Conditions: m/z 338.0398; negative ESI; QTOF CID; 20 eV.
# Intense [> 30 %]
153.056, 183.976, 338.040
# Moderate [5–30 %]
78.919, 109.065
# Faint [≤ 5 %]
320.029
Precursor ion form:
[M-H]-
Deduce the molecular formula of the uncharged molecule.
C15H18BrNO3
Annotated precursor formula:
C15H17BrNO3-
Which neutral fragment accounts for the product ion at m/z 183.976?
C8H10O3
Motif-indicating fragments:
78.919 = bromide
Inferred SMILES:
Cc1ccc(NC(=O)CC2(C(=O)O)CCCC2)c(Br)c1
